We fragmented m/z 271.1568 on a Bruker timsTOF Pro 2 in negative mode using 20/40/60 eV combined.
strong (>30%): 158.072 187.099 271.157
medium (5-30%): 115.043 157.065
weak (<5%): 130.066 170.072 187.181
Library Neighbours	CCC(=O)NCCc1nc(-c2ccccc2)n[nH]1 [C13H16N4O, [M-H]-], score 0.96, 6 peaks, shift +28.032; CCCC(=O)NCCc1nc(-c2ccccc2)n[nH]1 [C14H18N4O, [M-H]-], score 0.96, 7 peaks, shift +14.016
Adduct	[M-H]-
Candidate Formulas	C7H22ClFN8 (+0.3 ppm), C15H20N4O (+1.3 ppm), C15H28S2 (+3.1 ppm); 10 CHNOPSFCl formulas within 10 ppm
Formula	C15H20N4O
Rdbe	8
Smiles	c1ccccc1-c1n[nH]c(CCNC(=O)CC(C)C)n1
